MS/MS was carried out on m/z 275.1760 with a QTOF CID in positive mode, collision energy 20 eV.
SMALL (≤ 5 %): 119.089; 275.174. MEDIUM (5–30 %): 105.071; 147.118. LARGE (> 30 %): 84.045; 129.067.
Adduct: [M+H]+
Formula: C16H22N2O2
Smiles: Cc1ccccc1CC(C)(C)NC(=O)C1CCC(=O)N1
